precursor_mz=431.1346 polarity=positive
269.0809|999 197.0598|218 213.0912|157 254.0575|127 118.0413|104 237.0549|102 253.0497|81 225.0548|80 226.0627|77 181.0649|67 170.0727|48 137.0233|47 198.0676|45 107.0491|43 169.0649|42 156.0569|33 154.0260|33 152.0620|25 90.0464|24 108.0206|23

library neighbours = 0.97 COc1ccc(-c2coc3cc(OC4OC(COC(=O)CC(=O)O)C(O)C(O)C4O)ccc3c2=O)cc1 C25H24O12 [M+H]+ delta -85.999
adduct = [M+H]+
formula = C22H22O9
class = Phenylpropanoids and polyketides > Isoflavonoids > Isoflavonoid O-glycosides
name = Ononin
smiles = c1c(OC2OC(CO)C(O)C(O)C2O)ccc2c(=O)c(-c3ccc(OC)cc3)coc12
reported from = Trifolium pratense, Glycyrrhiza uralensis, Cicer arietinum, Ononis spinosa and 54 more
instrument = Orbitrap ID-X, MSn scans merged into one pseudo-MS2
collision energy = merged NCE 15/20/40/60
